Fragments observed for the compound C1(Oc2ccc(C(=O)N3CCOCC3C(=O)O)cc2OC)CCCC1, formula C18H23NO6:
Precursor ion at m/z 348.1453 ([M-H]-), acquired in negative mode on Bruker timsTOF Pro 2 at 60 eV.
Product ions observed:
Major, > 30 %:
107.013 122.037 176.084
Moderate, 5–30 %:
191.108
Minor, ≤ 5 %:
79.018 175.028
